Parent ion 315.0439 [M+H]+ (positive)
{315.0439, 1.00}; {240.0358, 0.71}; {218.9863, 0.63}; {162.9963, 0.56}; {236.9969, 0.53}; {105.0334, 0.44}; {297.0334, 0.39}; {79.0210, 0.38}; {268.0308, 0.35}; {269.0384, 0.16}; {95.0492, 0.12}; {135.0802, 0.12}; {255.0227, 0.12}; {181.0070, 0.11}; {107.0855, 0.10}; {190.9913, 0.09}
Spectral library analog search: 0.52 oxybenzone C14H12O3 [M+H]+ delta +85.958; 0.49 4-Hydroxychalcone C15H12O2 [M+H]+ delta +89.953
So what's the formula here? C15H10N2O4S
Note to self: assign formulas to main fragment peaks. 240.0358 C13H8N2OS+, 236.9969 C9H5N2O4S+, 218.9863 C9H3N2O3S+, 162.9963 C7H3N2OS+, 105.0334 C7H5O+
In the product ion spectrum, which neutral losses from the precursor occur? C6H6 (benzene) to 236.9969
Ring/double-bond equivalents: 12
Substructures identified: carboxylic acid, ketone, benzene ring, pyridine, thiophene
Output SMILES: c12cc(C(=O)O)c(=O)[nH]c1sc(C(=O)c1ccccc1)c2N
Instrument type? Orbitrap ID-X
Energy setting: merged NCE 20/45/60
